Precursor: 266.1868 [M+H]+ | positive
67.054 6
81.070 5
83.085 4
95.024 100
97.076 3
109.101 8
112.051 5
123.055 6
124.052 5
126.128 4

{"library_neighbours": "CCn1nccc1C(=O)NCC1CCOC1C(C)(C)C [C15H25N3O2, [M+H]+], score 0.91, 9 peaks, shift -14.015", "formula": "C14H23N3O2", "precursor_ion": "C14H24N3O2+", "smiles": "CCn1nccc1C(=O)NCC1CCOC1C(C)C", "instrument": "Bruker timsTOF Pro 2", "collision_energy": "40 eV", "ccs": "167.2"}
